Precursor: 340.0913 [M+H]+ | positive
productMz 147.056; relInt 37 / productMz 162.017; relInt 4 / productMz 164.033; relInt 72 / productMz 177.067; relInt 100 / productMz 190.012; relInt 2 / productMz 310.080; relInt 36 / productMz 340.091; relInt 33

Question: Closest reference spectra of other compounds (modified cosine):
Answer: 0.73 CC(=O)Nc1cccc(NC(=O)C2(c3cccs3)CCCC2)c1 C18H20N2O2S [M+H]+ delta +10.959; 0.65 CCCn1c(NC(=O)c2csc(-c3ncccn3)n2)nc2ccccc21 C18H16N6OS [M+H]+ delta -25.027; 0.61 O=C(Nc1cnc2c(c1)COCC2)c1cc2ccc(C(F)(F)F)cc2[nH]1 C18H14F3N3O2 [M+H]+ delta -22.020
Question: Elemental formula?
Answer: C15H12F3N3O3
Question: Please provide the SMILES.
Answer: O=C(Nc1cnc2c(c1)COCC2)c1ccc(OC(F)(F)F)cn1
Question: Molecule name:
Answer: N-{5H,7H,8H-pyrano[4,3-b]pyridin-3-yl}-5-(trifluoromethoxy)pyridine-2-carboxamide
Question: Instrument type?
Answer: Bruker timsTOF Pro 2
Question: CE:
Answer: 40 eV
Question: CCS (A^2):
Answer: 177.3
